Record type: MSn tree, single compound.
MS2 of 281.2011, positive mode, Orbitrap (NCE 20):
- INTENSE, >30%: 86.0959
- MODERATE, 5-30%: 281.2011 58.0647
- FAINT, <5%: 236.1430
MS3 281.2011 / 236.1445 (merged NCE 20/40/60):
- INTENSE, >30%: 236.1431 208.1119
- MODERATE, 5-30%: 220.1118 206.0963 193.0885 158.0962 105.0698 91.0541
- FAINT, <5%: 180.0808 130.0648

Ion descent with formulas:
C19H25N2+, minus C2H7N gives C17H18N+
1. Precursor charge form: [M+H]+
2. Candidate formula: C19H24N2
3. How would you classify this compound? Organoheterocyclic compounds > Benzazepines > Dibenzazepines
4. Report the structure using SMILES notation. CN(C)CCCN1c2ccccc2CCc2ccccc21
5. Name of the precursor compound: imipramine
